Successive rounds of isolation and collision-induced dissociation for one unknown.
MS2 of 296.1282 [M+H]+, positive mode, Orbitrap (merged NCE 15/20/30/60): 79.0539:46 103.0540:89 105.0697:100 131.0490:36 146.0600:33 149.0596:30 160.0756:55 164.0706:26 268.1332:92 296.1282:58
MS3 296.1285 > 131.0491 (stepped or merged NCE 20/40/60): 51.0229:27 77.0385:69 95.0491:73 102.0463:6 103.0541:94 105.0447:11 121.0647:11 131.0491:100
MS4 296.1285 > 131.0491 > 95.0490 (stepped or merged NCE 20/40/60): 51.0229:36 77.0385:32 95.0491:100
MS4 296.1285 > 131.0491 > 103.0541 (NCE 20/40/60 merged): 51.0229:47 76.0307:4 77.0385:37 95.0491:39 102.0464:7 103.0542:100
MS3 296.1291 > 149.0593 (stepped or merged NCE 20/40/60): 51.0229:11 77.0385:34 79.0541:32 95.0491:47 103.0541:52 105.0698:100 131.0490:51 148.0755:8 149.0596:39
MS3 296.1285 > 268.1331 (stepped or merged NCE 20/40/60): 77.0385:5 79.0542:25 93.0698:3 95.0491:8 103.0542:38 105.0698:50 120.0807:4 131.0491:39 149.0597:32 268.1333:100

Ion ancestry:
C18H18NO3+ -(C9H11NO2)-> C9H7O+ -(C3)-> C6H7O+
C18H18NO3+ -(C9H11NO2)-> C9H7O+ -(CO)-> C8H7+
C18H18NO3+ -(C9H9NO)-> C9H9O2+
C18H18NO3+ -(CO)-> C17H18NO2+
{"formula": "C18H17NO3", "smiles": "O=C(O)c1ccc(CCNC(=O)C2Cc3ccccc32)cc1"}
